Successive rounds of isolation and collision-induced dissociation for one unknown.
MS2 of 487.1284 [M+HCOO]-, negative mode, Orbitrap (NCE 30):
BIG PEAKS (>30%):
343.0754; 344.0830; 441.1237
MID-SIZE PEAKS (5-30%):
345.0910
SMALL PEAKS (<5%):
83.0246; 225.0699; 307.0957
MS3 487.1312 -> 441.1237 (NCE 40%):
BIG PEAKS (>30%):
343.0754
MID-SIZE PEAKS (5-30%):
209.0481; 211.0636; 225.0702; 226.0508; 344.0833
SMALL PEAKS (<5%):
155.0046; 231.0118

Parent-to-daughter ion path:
C22H23N4O7S- -(CH2O2)-> C21H21N4O5S-
Write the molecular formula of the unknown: C21H22N4O5S
Which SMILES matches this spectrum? Cc1nc(COc2ccc(C(=O)Nc3ccc(S(=O)(=O)N(C)C4CC4)cc3)cc2)no1
